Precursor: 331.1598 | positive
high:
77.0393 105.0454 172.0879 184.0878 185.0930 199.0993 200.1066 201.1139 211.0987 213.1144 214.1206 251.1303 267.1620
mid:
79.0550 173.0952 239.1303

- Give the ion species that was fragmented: [M+H]+
- Which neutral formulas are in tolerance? C14H23FN4O2S (-0.2 ppm), C17H22N4OS (+3.3 ppm), C13H28ClFN2O2S (-5.7 ppm), C11H25Cl2FN6 (+7.1 ppm); 45 CHNOPSFCl formulas within 10 ppm
- Assigned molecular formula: C17H22N4OS
- Assign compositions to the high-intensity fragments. 213.1144 C12H13N4+; 211.0987 C12H11N4+; 105.0454 C6H5N2+
- 2D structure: Cc1nc(-c2ccncc2)nc(NCC2(O)CCSCC2)c1C
- Which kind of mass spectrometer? Bruker timsTOF Pro 2
- Collision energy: 60 eV
- Collision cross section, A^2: 186.4
